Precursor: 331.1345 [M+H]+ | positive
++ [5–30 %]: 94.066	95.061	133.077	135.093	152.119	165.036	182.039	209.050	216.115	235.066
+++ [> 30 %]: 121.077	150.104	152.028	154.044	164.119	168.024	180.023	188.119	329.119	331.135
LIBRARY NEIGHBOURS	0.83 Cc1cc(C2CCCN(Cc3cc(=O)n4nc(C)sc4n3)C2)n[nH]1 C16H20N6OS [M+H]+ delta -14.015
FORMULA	C15H18N6OS
FRAGMENTS	180.023 C7H6N3OS+, 168.024 C6H6N3OS+, 164.119 C9H14N3+, 154.044 C6H8N3S+, 152.028 C6H6N3S+, 150.104 C8H12N3+, 135.093 C8H11N2+, 121.077 C7H9N2+
GROUPS	tertiary amine; piperidine; pyrazole; pyrimidine
SMILES	Cc1nn2c(=O)cc(CN3CCC(c4ccn[nH]4)CC3)nc2s1
NAME	2-methyl-7-{[4-(1H-pyrazol-5-yl)piperidin-1-yl]methyl}-5H-[1,3,4]thiadiazolo[3,2-a]pyrimidin-5-one
INSTRUMENT	Bruker timsTOF Pro 2
COLLISION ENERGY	40 eV
CCS	178.6
